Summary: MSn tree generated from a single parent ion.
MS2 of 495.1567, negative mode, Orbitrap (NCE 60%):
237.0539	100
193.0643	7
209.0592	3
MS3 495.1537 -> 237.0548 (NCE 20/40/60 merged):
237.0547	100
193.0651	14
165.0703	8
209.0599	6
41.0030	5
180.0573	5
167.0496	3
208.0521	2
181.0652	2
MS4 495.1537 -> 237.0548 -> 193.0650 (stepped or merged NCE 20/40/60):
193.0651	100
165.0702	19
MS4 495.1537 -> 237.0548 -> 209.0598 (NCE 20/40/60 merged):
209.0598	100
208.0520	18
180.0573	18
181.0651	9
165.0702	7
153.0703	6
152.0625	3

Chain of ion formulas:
C29H23N2O6- -(C14H14N2O3)-> C15H9O3- -(CO2)-> C14H9O-
C29H23N2O6- -(C14H14N2O3)-> C15H9O3- -(CO)-> C14H9O2-
ADDUCT: [M-H]-
FORMULA: C29H24N2O6
SMILES: c1(OC(C)C(=O)NC(Cc2c[nH]c3ccccc23)C(=O)O)ccc2c(-c3ccccc3)cc(=O)oc2c1
NAME: EiM07-19711
